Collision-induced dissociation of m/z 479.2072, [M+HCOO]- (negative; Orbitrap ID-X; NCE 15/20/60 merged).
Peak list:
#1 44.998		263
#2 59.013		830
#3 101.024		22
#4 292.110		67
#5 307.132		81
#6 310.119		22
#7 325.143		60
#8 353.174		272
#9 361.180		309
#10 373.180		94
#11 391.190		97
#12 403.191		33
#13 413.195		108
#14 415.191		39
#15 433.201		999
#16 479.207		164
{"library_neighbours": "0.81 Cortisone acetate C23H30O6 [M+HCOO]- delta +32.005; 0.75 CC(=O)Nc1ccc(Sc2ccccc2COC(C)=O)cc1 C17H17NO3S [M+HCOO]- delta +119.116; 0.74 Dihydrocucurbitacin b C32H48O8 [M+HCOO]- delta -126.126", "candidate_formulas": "C24H31FO6 (-3.4 ppm), C20H35O8P (+4.7 ppm), C17H31FN6O4S (-5.0 ppm); 73 CHNOPSFCl formulas within 5 ppm", "formula": "C24H31FO6", "groups": "ester, ketone, alcohol, steroid-type tetracycle", "smiles": "CC(=O)OCC(=O)C1(O)C(C)CC2C3CCC4=CC(=O)C=CC4(C)C3(F)C(O)CC21C", "name": "Dexamethasone acetate"}
